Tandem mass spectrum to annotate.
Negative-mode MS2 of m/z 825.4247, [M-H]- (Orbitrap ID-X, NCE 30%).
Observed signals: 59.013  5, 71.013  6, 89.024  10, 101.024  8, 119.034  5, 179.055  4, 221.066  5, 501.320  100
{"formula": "C42H66O16", "smiles": "CC1CCC2(C(=O)OC3OC(COC4OC(CO)C(O)C(O)C4O)C(O)C(O)C3O)CCC3(C)C(=CCC4C5(C)CCC(O)C(C)(C(=O)O)C5CCC43C)C2C1(C)O"}
